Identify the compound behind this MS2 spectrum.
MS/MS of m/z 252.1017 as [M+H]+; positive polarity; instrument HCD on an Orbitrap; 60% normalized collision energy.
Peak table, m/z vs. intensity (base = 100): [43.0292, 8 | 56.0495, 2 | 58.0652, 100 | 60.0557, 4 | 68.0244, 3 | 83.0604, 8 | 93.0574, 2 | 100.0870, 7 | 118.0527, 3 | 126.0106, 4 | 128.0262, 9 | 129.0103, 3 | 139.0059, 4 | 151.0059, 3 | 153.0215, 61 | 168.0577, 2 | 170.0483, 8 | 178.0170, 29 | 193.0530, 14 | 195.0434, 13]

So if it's [M+H]+, the molecule itself is 252.1017 - 1.0073 = 251.0944 Da.
Against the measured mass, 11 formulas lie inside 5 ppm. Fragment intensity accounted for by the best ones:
C6H11F2N7O2 +0.8 ppm, 70%
C7H15FN5O2P -1.3 ppm, 61%
C8H17N3O4S +1.8 ppm, 93%
C11H14ClN5 +2.6 ppm, 99%
No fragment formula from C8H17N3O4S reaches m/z 128.0262, yet C11H14ClN5 explains it as C6H7ClN+.
Fragment-based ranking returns C11H14ClN5; error = +2.6 ppm, RDBE = 7.
Subformula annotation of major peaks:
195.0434 C8H8ClN4+, loss of C3H7N
193.0530 C10H10ClN2+, loss of CH5N3
178.0170 C8H5ClN3+, loss of C3H10N2
153.0215 C7H6ClN2+, loss of C4H9N3
128.0262 C6H7ClN+, loss of C5H8N4
83.0604 C4H7N2+, loss of C7H8ClN3
58.0652 C3H8N+, loss of C8H7ClN4
Pretty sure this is Cycloguanil, C11H14ClN5, SMILES CC1(C)N=C(N)N=C(N)N1c1ccc(Cl)cc1.
Chemotaxonomic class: Triazines / Aminotriazines
